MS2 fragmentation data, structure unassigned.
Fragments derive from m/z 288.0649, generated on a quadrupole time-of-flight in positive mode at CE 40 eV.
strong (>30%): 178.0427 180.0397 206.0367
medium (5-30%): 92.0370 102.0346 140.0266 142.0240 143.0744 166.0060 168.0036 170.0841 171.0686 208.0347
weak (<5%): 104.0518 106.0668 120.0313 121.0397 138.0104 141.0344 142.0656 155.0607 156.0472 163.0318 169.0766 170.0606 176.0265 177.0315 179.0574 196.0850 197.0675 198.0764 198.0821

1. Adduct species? [M+H]+
2. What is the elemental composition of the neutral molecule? C13H10ClN5O
3. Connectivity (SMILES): c1cc2nnnn2cc1C(=O)Nc1ccc(Cl)cc1C
